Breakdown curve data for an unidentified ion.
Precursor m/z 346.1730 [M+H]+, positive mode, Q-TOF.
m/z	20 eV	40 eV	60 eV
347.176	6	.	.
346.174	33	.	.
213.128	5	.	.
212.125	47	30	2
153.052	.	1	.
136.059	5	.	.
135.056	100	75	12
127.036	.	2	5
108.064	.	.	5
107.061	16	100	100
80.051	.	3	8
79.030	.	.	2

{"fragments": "212.125 C12H16F2N+, 135.056 C7H7N2O+", "formula": "C19H21F2N3O", "smiles": "O=C(CCc1ccncn1)N1CCC(Cc2ccc(F)c(F)c2)CC1"}
